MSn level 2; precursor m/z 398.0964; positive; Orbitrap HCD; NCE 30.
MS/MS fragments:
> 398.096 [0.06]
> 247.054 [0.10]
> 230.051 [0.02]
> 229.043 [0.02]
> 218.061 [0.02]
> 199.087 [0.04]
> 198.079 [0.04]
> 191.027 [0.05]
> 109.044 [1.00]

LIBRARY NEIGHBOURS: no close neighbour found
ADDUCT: [M+H]+
CANDIDATE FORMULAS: C17H20ClF4NOS (+0.2 ppm), C8H16F5N9S2 (+0.2 ppm), C20H16FN3O3S (-1.3 ppm), C9H19ClF3N7O3S (-4.9 ppm); 92 CHNOPSFCl formulas within 5 ppm
FORMULA: C20H16FN3O3S
SMILES: Cc1ccc(N2C(=O)N(Cc3ccccc3F)S(=O)(=O)c3cccnc32)cc1
NAME: 2-(2-FLUOROBENZYL)-4-(4-METHYLPHENYL)-2H-PYRIDO[2,3-E][1,2,4]THIADIAZIN-3(4H)-ONE 1,1-DIOXIDE
